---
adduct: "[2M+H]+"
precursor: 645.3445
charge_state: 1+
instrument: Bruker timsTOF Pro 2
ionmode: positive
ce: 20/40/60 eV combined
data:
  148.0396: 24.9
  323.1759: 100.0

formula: C20H22N2O2
groups: amide; benzene ring; piperidine
smiles: CC1(c2ccccc2)CCCN(C(=O)c2ccc(C(N)=O)cc2)C1
